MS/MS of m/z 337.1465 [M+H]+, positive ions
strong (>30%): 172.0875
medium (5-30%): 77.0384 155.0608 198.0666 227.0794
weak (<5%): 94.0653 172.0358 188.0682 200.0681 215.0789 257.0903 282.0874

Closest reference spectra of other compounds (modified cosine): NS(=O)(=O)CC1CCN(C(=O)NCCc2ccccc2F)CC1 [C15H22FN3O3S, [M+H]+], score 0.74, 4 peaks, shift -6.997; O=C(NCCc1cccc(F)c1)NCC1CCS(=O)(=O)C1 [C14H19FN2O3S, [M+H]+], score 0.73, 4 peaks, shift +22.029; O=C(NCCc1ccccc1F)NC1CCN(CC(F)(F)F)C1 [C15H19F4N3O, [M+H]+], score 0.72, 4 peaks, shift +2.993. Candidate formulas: C19H17FN4O (+1.7 ppm), C8H20ClF3N8O (-2.5 ppm), C16H23F3O2S (+6.4 ppm), C15H23ClF2N2O2 (-7.1 ppm), C16H21FN4OS (-8.3 ppm); 59 CHNOPSFCl formulas within 10 ppm. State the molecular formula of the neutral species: C19H17FN4O. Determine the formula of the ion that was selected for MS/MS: C19H18FN4O+. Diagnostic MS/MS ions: 77.0384 = phenyl. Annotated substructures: urea, benzene ring, aryl fluoride. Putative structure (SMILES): O=C(NCCc1ccc(F)cc1)Nc1ccc(-c2ccccc2)nn1. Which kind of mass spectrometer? Bruker timsTOF Pro 2. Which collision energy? 40 eV. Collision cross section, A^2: 178.8.
